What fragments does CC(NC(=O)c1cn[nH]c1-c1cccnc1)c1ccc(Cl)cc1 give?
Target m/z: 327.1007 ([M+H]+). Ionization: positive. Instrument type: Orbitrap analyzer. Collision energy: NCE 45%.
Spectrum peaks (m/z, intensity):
* '139.031': 1.000 <C8H8Cl+>
* '172.051': 0.679 <C9H6N3O+>
* '189.077': 0.522 <C9H9N4O+>
* '103.054': 0.219 <C8H7+>
* '174.066': 0.197 <C9H8N3O+>
* '146.071': 0.168 <C8H8N3+>
* '118.065': 0.069 <C8H8N+>
* '327.100': 0.052 <C17H16ClN4O+>
